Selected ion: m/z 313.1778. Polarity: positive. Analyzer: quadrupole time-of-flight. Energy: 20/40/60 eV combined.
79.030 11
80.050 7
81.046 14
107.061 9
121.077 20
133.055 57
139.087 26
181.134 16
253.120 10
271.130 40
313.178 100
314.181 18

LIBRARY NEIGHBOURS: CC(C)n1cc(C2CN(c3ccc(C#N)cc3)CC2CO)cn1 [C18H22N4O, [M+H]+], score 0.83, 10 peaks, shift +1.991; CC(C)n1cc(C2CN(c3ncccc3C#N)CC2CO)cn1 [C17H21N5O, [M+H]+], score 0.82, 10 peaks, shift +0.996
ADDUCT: [M+H]+
CANDIDATE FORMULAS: C16H20N6O (+2.1 ppm), C15H24F4O2 (-2.3 ppm), C15H30ClFOS (+4.9 ppm), C21H22F2 (+5.0 ppm), C18H29ClS (+8.6 ppm); 31 CHNOPSFCl formulas within 10 ppm
FORMULA: C16H20N6O
SMILES: CC(C)n1cc(C2CN(c3nccnc3C#N)CC2CO)cn1
